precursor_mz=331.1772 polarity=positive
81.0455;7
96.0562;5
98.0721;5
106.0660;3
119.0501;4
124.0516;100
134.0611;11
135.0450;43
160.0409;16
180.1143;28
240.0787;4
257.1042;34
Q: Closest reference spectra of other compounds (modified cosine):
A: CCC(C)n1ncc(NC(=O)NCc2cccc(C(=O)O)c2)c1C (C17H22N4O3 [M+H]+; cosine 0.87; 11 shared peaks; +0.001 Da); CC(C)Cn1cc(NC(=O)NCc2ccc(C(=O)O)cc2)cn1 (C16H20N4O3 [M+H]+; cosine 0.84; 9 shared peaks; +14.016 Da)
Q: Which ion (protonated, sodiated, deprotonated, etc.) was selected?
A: [M+H]+
Q: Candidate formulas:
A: C17H22N4O3 (+2.2 ppm), C14H29ClF2N2S (-2.7 ppm), C17H30O2S2 (+3.6 ppm), C10H27FN6OS2 (+8.3 ppm), C12H20F2N8O (-8.8 ppm); 39 CHNOPSFCl formulas within 10 ppm
Q: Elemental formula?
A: C17H22N4O3
Q: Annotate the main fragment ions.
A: 257.1042 C13H13N4O2+, 135.0450 C8H7O2+, 124.0516 C5H6N3O+
Q: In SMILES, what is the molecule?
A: Cc1c(NC(=O)NCc2cccc(C(=O)O)c2)cnn1CC(C)C
Q: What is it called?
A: 3-[({[5-methyl-1-(2-methylpropyl)-1H-pyrazol-4-yl]carbamoyl}amino)methyl]benzoic acid
Q: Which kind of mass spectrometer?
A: Bruker timsTOF Pro 2
Q: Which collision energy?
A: 40 eV
Q: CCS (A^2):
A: 183.1
